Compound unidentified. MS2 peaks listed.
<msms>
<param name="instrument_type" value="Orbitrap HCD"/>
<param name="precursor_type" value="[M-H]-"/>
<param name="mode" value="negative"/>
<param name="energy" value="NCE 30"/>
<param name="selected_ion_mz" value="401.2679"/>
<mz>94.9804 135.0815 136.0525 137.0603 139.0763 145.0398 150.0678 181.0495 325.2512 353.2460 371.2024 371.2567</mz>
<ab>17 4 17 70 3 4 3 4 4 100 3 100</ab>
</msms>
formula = C25H38O4
smiles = CC1=CCC2(C)C(=O)C(O)=C(C(C)CO)C2CC=C(C)C(O)CCC(C)=CCC1
name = Terpestacin
main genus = Arthrinium
